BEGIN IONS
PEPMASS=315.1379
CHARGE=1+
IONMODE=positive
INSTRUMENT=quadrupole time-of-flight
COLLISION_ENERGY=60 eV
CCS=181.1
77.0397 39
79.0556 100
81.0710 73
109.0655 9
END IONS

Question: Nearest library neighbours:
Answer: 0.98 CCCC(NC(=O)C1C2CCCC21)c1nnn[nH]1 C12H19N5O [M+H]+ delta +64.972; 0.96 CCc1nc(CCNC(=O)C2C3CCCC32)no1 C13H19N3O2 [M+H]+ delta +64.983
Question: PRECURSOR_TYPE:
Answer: [M+H]+
Question: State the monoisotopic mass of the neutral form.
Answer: 314.1300
Question: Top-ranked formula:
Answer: C14H22N2O4S
Question: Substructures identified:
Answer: amide, sulfone, alkyne
Question: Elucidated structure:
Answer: CC(C)(C)C#CC(=O)N1CCS(=O)(=O)CC1CC(=O)NC
